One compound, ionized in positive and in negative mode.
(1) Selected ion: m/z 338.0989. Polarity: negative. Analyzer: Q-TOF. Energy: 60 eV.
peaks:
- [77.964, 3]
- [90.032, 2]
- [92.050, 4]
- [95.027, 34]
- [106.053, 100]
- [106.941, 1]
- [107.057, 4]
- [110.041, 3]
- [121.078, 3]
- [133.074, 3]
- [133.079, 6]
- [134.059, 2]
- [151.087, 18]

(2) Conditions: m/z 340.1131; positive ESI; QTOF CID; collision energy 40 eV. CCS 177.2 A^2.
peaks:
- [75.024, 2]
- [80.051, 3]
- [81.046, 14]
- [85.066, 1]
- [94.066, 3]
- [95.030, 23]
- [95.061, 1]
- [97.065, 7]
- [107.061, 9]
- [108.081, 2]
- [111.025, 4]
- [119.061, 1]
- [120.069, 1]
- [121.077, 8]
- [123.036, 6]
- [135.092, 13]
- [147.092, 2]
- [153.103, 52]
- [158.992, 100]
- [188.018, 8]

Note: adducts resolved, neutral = 339.1062 from 338.0989 as [M-H]-, 339.1058 from 340.1131 as [M+H]+.
FORMULA	C15H18FN3O3S
FRAGMENTS	from the [M-H]- precursor, 151.087 C8H11N2O-; 92.050 C6H6N-; 77.964 NO2S-
NAME	2-fluoro-N-{[(2R,3S)-2-(1H-pyrazol-4-yl)oxan-3-yl]methyl}benzene-1-sulfonamide
SMILES	O=S(=O)(NCC1CCCOC1c1cn[nH]c1)c1ccccc1F
